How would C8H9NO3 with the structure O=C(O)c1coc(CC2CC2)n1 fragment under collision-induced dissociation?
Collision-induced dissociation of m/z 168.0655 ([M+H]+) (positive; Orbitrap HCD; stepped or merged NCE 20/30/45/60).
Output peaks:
{"productMz": [41.0384, 53.0384, 55.0540, 65.0383, 67.0540, 92.0492, 94.0649, 110.0598, 122.0599, 138.0182, 168.0656], "abundance": [2, 2, 41, 11, 18, 7, 10, 9, 8, 5, 100], "ann": ["C3H5+", "C4H5+", "C4H7+", "", "", "C6H6N+", "C6H8N+", "C6H8NO+", "C7H8NO+", "C6H4NO3+", "C8H10NO3+"]}
